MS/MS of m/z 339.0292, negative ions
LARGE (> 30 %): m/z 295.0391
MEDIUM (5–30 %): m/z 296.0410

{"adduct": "[M-H]-", "formula": "C11H14F2N2O4S2", "smiles": "O=S(=O)(c1csnc1C(=O)O)N1CC(C)C(F)(F)C(C)C1", "name": "4-[(4,4-difluoro-3,5-dimethylpiperidin-1-yl)sulfonyl]-1,2-thiazole-3-carboxylic acid", "instrument": "Bruker timsTOF Pro 2", "collision_energy": "20 eV", "ccs": "251.6"}
